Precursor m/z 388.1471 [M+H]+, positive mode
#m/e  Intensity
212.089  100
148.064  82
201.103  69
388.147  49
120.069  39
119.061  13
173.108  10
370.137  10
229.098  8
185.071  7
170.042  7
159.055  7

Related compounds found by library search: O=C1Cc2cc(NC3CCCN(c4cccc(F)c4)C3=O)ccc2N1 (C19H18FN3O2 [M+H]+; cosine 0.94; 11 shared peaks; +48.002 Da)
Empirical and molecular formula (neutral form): C20H19F2N3O3
Write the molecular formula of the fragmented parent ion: C20H20F2N3O3+
Annotate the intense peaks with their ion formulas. 212.089 C11H12F2NO+; 201.103 C12H13N2O+; 148.064 C8H8N2O+; 120.069 C7H8N2+; 119.061 C7H7N2+
Which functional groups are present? lactam; aniline nitrogen; benzene ring
Report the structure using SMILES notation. O=C1Cc2cc(NC3CCCN(c4ccc(OC(F)F)cc4)C3=O)ccc2N1
Instrument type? Bruker timsTOF Pro 2
Energy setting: stepped 20/40/60 eV
CCS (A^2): 200.6
